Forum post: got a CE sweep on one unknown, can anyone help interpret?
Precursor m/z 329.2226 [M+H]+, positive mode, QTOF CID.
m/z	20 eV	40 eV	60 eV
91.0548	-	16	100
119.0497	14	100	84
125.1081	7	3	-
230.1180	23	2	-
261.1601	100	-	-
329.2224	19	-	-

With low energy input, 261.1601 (C15H21N2O2+) is the prominent product ion; with high energy input, 91.0548 (C7H7+) is.
FORMULA: C20H28N2O2
SMILES: Cc1ccc(C(=O)N2CCCC(C(=O)N(C)C(C)C3CC3)C2)cc1
